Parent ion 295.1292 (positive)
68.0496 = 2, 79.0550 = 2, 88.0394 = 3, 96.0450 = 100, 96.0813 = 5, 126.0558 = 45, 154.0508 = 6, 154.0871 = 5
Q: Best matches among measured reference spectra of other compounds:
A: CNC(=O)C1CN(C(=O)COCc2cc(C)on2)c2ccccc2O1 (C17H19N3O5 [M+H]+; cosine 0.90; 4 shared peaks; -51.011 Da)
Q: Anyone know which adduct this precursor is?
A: [M+H]+
Q: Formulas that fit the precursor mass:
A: C14H24ClFOS (-0.4 ppm), C14H18N2O5 (+1.2 ppm), C15H19FN2OS (+5.8 ppm); 30 CHNOPSFCl formulas within 10 ppm
Q: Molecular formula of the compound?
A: C14H18N2O5
Q: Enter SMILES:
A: Cc1cc(COCC(=O)N2C3CCC(C3)C2C(=O)O)no1
Q: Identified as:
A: (1R,3S,4S)-2-{2-[(5-methyl-1,2-oxazol-3-yl)methoxy]acetyl}-2-azabicyclo[2.2.1]heptane-3-carboxylic acid
Q: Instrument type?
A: Bruker timsTOF Pro 2
Q: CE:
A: 40 eV
Q: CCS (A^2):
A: 164.9
